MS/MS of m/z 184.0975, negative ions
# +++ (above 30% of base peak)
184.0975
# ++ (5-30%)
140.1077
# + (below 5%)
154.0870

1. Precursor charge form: [M-H]-
2. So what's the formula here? C9H15NO3
3. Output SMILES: CC(C)CN1CC(C(=O)O)CC1=O
4. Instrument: Orbitrap ID-X
5. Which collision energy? 20% (normalized)
